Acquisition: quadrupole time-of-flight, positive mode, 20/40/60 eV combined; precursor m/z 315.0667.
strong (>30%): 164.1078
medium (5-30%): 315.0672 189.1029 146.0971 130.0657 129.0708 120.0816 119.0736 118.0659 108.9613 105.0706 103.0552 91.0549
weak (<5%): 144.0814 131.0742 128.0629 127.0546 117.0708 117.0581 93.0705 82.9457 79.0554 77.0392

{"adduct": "[M+H]+", "formula": "C14H16Cl2N2O2", "groups": "urea; benzene ring; morpholine", "name": "N-(3,3-dichloroprop-2-en-1-yl)-2-phenylmorpholine-4-carboxamide", "smiles": "O=C(NCC=C(Cl)Cl)N1CCOC(c2ccccc2)C1"}
